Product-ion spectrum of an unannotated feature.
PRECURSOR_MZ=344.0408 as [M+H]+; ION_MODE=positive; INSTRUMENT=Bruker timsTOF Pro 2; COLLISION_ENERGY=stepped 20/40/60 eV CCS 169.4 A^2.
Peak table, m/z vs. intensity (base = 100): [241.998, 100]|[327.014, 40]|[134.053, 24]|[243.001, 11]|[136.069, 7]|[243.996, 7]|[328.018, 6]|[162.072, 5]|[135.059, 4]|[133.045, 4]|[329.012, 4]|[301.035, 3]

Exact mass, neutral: 343.0332
Precursor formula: C13H16BrFN3O2+
Dominant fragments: 327.014 C13H13BrFN2O2+; 241.998 C10H10BrFN+; 134.053 C9H7F+
Note: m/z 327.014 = C13H13BrFN2O2+
What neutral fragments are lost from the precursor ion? H3N (ammonia) to 327.014
From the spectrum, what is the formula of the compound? C13H15BrFN3O2
rdbe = 7
What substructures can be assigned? amide; tertiary amine; urea; benzene ring; aryl fluoride; aryl bromide
SMILES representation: NC(=O)NC(=O)CCN1CCc2c(Br)ccc(F)c2C1
Annotated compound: [3-(5-bromo-8-fluoro-1,2,3,4-tetrahydroisoquinolin-2-yl)propanoyl]urea
